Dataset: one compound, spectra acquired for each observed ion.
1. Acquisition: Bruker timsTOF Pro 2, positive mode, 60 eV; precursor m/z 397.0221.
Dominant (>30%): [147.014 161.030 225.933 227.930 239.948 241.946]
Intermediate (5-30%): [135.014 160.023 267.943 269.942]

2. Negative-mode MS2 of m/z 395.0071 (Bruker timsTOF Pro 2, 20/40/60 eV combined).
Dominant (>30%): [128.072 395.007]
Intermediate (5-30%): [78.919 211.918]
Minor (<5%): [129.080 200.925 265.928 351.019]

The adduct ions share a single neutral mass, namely 396.0148 from 397.0221 as [M+H]+, 396.0144 from 395.0071 as [M-H]-.
formula: C16H17BrN2O3S
fragments: from the [M+H]+ precursor, 239.948 C9H7BrNS+; 225.933 C8H5BrNS+; 161.030 C9H7NS+; 160.023 C9H6NS+; 147.014 C8H5NS+
smiles: O=C(O)C1CCN(C(=O)CCc2nc3cc(Br)ccc3s2)CC1
